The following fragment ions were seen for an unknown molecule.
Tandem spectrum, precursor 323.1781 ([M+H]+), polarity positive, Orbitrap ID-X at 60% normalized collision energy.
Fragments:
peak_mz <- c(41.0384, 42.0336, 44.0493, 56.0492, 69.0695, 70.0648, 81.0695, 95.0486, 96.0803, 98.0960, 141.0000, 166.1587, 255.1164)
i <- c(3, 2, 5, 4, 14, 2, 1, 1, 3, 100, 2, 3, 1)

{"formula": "C17H26N2O2S", "groups": "tertiary amine, sulfonamide, benzene ring, piperidine", "smiles": "O=S(=O)(NCC1CCN(C2CCCC2)CC1)c1ccccc1"}
